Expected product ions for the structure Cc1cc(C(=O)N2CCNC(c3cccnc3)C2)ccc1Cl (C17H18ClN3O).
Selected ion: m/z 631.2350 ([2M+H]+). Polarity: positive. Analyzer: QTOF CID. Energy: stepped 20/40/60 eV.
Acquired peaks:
mz,intensity
153.011,211
196.053,39
299.095,36
316.122,999
Ion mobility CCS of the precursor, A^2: 247.8
